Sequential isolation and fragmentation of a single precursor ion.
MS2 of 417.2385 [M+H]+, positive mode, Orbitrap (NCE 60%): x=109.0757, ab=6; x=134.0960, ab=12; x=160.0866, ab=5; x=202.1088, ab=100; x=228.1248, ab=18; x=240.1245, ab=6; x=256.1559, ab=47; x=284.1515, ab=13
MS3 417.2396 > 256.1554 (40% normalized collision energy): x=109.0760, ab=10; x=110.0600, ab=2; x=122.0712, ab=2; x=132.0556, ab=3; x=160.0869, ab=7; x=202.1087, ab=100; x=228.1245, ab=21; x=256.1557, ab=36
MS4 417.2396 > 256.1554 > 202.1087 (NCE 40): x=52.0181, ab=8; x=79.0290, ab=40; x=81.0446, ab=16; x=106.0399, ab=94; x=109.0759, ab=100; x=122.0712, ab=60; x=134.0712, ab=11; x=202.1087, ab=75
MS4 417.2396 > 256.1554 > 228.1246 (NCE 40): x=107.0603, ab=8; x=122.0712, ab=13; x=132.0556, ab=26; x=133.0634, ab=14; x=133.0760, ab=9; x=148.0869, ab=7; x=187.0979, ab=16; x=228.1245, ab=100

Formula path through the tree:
C24H29N6O+ -(C10H11NO)-> C14H18N5+ -(C4H6)-> C10H12N5+
C24H29N6O+ -(C10H11NO)-> C14H18N5+ -(C2H4)-> C12H14N5+
Q: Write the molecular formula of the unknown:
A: C24H28N6O
Q: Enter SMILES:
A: Cc1cc(C)n(-c2ccnc(N3CCC(C(=O)N4CCc5ccccc5C4)CC3)n2)n1
Q: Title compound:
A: 2-{1-[4-(3,5-DIMETHYL-1H-PYRAZOL-1-YL)PYRIMIDIN-2-YL]PIPERIDINE-4-CARBONYL}-1,2,3,4-TETRAHYDROISOQUINOLINE
